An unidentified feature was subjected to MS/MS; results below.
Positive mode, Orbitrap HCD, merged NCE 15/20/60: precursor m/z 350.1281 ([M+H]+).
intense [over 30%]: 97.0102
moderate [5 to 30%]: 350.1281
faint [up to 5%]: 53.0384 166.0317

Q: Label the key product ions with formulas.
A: 97.0102 C5H5S+, 53.0384 C4H5+
Q: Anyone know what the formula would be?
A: C15H19N5O3S
Q: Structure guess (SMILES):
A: CC(O)C(=O)N1CCN(C(=O)c2cn(Cc3cccs3)nn2)CC1
